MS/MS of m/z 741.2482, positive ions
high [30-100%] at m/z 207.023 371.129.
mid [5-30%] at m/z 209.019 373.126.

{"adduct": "[2M+H]+", "formula": "C17H18N6O2S", "fragments": "371.129 C17H19N6O2S+; 207.023 C9H7N2O2S+", "groups": "amide, piperazine, thiophene, pyrimidine", "smiles": "Cc1c(C(=O)N2CCN(c3cnccn3)CC2)sc2ncn(C)c(=O)c12", "instrument": "Bruker timsTOF Pro 2", "collision_energy": "stepped 20/40/60 eV", "ccs": "273.9"}
